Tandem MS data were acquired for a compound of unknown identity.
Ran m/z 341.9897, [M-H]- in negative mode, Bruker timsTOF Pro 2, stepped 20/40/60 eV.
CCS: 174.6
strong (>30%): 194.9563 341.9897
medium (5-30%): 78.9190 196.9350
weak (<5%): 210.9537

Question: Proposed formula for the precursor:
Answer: C15H9BrN3O2-
Question: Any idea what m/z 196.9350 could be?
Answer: C6H2BrN2O-
Question: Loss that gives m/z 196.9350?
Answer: C9H7NO
Question: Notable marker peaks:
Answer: 78.9190 = bromide
Question: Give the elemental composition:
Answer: C15H10BrN3O2
Question: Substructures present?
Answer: amide, benzene ring, pyridine, aryl bromide
Question: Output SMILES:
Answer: O=C(Nc1cc(Br)ccn1)c1cc(-c2ccccc2)no1
